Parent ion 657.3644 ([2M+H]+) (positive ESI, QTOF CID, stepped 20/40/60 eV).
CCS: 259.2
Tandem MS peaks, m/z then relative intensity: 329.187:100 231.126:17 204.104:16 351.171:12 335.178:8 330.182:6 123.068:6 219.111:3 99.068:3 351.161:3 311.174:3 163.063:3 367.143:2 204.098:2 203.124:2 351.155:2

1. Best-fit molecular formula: C19H24N2O3
2. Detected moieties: amide; lactam; benzene ring
3. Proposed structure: Cc1cc(OC2CCN(C)C2=O)ccc1NC(=O)C1CC1C1CC1
4. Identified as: N-{2-methyl-4-[(1-methyl-2-oxopyrrolidin-3-yl)oxy]phenyl}-[1,1'-bi(cyclopropane)]-2-carboxamide
